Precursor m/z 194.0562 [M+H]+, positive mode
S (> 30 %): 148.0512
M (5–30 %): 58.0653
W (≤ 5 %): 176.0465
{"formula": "C8H7N3O3", "instrument": "Orbitrap ID-X", "collision_energy": "20% (normalized)"}
